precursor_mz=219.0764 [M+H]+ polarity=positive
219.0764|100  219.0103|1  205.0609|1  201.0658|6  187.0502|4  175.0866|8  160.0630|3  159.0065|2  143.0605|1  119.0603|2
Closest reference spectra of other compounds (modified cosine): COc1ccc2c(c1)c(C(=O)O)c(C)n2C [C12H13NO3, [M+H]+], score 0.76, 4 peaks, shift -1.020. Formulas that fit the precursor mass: C11H10N2O3 (-0.1 ppm), C9H12F2N2S (+0.9 ppm), C7H14F3O2P (+3.5 ppm), C6H11ClN6O (+3.8 ppm); 6 CHNOPSFCl formulas within 5 ppm. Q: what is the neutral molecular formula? C11H10N2O3. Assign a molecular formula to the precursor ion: C11H11N2O3+. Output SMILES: c1cccc(-n2ncc(C(=O)O)c2OC)c1. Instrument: Orbitrap ID-X. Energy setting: NCE 20.
